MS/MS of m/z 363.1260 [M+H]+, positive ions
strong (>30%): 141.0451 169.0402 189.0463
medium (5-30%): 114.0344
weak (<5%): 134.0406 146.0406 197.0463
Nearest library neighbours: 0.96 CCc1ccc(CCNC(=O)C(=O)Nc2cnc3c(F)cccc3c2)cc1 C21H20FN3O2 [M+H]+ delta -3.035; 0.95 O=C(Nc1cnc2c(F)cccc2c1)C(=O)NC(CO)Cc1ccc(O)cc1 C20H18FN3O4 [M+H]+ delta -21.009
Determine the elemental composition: C20H15FN4O2
Structure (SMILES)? N#Cc1ccc(CCNC(=O)C(=O)Nc2cnc3c(F)cccc3c2)cc1
Instrument: Bruker timsTOF Pro 2
CE: 60 eV
Collision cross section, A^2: 179.2
